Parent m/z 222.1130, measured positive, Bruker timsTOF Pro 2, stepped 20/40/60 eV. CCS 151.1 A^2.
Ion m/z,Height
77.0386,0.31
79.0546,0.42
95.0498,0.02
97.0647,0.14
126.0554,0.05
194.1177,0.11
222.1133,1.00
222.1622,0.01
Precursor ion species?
[M+H-CH3OH]+
Calculate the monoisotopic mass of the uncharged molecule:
253.1314
Formula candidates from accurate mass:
C13H19NO4 (+2.1 ppm), C10H20FNO5 (-2.4 ppm), C11H21F2NOS (+2.9 ppm), C14H15N5 (-3.2 ppm); 9 CHNOPSFCl formulas within 10 ppm
What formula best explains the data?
C13H19NO4
Assign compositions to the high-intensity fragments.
194.1177 C11H16NO2+, 126.0554 C6H8NO2+, 97.0647 C6H9O+, 79.0546 C6H7+, 77.0386 C6H5+
Candidate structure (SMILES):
COC(=O)C1CCC1C(=O)NC1CC2CCC1O2
